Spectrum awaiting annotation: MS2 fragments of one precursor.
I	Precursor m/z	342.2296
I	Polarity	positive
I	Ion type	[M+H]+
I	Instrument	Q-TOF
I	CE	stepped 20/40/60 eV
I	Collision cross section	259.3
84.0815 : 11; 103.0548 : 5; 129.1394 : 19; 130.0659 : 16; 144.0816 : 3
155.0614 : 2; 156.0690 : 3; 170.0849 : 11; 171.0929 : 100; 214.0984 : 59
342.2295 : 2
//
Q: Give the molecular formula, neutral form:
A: C19H27N5O
Q: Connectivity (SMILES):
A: c1ccccc1C(NC(=O)N1CCCC(N(C)C)C1)c1nccn1C
